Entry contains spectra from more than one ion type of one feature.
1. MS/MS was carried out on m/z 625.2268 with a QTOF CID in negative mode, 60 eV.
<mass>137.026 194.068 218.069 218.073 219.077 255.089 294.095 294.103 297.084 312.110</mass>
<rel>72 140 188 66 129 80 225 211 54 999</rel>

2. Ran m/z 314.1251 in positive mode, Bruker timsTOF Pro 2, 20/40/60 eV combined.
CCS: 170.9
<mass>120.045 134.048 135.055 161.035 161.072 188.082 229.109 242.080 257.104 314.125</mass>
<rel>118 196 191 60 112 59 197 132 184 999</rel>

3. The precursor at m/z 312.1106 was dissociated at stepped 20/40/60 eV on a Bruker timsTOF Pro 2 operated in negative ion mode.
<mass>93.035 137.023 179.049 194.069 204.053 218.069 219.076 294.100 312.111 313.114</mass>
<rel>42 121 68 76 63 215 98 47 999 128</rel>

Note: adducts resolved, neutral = 313.1170 from 625.2268 as [2M-H]-, 313.1178 from 314.1251 as [M+H]+, 313.1179 from 312.1106 as [M-H]-.
FORMULA: C15H15N5O3
FRAGMENTS: from the [M-H]- precursor, 294.100 C15H12N5O2-; 218.069 C9H8N5O2-; 204.053 C8H6N5O2-; 194.069 C7H8N5O2-; 93.035 C6H5O-
SMILES: Cn1c(=O)c2c(nc3n2CCN3c2ccccc2O)n(C)c1=O
